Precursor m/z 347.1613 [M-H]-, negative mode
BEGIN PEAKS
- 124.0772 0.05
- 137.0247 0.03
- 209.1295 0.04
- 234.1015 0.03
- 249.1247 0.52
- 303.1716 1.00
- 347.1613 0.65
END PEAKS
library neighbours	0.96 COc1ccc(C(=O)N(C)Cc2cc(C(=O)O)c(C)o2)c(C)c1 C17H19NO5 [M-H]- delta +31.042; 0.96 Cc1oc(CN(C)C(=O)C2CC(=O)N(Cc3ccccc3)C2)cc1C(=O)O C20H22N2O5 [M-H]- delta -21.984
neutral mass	348.1685
formula	C18H24N2O5
fragments	303.1716 C17H23N2O3-, 249.1247 C13H17N2O3-, 209.1295 C11H17N2O2-, 137.0247 C7H5O3-, 124.0772 C7H10NO-
groups	carboxylic acid, amide, lactam, furan
smiles	Cc1oc(CN(C)C(=O)C2CC(=O)N(C3CCCC3)C2)cc1C(=O)O
instrument	Bruker timsTOF Pro 2
collision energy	20 eV
ccs	196.8
